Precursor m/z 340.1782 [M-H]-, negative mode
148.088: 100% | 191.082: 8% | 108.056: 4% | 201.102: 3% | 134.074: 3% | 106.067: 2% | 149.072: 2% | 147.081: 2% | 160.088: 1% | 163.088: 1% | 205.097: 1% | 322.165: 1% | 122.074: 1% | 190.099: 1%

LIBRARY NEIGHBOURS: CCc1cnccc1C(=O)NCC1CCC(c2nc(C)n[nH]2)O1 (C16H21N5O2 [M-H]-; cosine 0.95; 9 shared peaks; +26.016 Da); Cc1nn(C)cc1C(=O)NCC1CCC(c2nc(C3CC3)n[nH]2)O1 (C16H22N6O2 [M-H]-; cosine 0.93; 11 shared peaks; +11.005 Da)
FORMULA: C18H23N5O2
PRECURSOR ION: C18H22N5O2-
FRAGMENTS: 191.082 C10H11N2O2-, 148.088 C8H10N3-, 108.056 C5H6N3-
GROUPS: amide, pyridine
SMILES: Cc1ccc(C(=O)NCC2CCC(c3nc(C4CC4)n[nH]3)O2)c(C)n1
INSTRUMENT: Bruker timsTOF Pro 2
COLLISION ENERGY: 40 eV
CCS: 195.1
